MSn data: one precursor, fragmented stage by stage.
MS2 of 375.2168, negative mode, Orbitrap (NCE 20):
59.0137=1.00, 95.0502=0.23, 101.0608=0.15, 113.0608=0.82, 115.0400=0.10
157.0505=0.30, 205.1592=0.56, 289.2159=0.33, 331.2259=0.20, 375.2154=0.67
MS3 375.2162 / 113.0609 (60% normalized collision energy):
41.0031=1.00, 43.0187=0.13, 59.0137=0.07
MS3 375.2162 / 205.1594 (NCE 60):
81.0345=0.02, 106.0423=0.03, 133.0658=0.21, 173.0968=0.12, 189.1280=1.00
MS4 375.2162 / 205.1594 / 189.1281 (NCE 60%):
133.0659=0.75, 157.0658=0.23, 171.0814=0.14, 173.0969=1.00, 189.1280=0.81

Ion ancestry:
C22H31O5-, minus C16H22O3 gives C6H9O2-
C22H31O5-, minus C8H10O4 gives C14H21O-, minus CH4 gives C13H17O-
Adduct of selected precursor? [M-H]-. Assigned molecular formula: C22H32O5. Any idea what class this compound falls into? Diterpenoids. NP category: Terpenoids > Diterpenoids > Labdane diterpenoids. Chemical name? 16-Acetoxy-6-oxo-7,13-labdadien-15-oic acid. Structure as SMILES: CC(=O)OCC(=CC(=O)O)CCC1C(C)=CC(=O)C2C(C)(C)CCCC12C.
